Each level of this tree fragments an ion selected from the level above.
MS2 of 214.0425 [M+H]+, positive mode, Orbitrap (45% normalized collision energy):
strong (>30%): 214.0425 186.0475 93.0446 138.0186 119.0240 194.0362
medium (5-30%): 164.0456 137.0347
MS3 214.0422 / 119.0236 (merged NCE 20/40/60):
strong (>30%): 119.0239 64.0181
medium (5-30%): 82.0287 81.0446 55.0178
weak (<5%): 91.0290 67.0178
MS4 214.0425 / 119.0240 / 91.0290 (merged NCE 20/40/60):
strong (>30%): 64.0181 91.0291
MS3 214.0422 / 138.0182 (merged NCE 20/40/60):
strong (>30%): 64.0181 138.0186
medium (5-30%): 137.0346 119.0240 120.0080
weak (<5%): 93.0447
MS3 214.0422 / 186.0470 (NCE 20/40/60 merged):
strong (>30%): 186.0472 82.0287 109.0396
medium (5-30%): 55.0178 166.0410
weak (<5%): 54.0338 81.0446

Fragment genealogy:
C8H6F2N3O2+, minus CO gives C7H6F2N3O+
{"formula": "C8H5F2N3O2", "smiles": "O=C(O)c1ccc2nnc(C(F)F)n2c1"}
